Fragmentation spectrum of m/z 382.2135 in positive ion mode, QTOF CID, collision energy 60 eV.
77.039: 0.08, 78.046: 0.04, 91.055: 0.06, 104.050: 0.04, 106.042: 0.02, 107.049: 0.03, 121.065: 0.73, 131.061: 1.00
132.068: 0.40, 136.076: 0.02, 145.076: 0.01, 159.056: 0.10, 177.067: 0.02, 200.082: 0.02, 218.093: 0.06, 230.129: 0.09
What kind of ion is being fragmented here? [M+H]+. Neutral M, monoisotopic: 381.2052. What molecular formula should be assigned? C22H27N3O3. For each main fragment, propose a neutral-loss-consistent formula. 132.068 C8H8N2+, 131.061 C8H7N2+, 121.065 C8H9O+. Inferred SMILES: COc1ccc(CN(C(=O)Cc2c[nH]c3ncccc23)C(CO)C(C)C)cc1.
